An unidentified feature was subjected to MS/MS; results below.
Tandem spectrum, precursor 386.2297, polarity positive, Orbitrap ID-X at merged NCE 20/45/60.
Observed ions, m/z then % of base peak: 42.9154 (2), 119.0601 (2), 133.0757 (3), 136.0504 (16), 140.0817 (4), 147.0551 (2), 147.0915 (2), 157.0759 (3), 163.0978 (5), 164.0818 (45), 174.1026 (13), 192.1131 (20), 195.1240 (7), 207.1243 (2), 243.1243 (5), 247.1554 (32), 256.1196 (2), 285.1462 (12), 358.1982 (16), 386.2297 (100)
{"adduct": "[M+H]+", "formula": "C19H27N7O2", "smiles": "CCOc1ccnc(NC2CCN(c3nc(C(=O)N(C)C)nc(C)c3C)C2)n1"}
